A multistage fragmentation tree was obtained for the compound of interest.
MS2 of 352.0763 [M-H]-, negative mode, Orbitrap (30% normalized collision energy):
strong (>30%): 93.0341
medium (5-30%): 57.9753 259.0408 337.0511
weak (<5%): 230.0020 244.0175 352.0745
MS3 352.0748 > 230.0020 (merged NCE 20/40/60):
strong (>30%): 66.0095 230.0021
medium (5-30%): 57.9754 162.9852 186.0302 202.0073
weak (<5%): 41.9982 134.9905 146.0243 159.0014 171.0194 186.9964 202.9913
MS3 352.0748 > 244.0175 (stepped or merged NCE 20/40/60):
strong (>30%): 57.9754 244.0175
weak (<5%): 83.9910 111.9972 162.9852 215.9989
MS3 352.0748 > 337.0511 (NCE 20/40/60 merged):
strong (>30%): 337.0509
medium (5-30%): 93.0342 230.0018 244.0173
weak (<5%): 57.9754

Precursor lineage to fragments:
C18H14N3O3S- -(C8H10O)-> C10H4N3O2S-
C18H14N3O3S- -(C7H8O)-> C11H6N3O2S-
C18H14N3O3S- -(CH3)-> C17H11N3O3S-
- Chemical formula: C18H15N3O3S
- Candidate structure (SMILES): COc1ccc(O)c(-c2csc3nc(COc4ccccc4)nn23)c1
